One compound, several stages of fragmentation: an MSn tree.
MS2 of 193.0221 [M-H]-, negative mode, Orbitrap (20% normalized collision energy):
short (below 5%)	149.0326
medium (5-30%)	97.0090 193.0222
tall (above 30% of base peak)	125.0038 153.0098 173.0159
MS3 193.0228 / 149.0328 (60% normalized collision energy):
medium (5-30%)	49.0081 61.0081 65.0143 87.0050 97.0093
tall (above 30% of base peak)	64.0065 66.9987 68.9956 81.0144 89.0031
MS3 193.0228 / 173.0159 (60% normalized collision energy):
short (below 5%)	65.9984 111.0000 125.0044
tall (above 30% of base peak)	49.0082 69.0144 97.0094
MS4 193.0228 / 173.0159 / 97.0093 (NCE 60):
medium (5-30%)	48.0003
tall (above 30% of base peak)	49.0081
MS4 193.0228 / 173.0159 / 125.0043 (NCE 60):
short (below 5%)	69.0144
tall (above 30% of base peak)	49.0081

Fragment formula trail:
C6H4F3N2O2-, minus CO2 gives C5H4F3N2-
C6H4F3N2O2-, minus FH gives C6H3F2N2O2-, minus FHN2 gives C6H2FO2-
- Which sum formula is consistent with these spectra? C6H5F3N2O2
- Best-matching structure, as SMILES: Cc1[nH]nc(C(F)(F)F)c1C(=O)O
